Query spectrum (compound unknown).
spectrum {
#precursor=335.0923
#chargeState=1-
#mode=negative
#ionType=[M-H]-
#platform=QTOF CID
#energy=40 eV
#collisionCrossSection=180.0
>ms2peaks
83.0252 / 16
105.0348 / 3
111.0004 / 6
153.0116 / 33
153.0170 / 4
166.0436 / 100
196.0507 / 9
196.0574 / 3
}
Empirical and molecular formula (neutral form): C15H17ClN4O3. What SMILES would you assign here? Cc1nonc1CNC(=O)N1CCOC(c2ccc(Cl)cc2)C1.
